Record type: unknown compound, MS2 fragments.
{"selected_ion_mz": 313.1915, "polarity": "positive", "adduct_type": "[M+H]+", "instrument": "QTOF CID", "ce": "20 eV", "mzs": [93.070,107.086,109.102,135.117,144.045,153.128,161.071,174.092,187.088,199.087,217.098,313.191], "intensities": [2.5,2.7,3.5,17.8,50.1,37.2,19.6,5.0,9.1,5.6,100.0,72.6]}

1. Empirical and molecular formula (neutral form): C19H24N2O2
2. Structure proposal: O=C(NC1CCOC2(CCCCC2)C1)c1cccc2cc[nH]c12
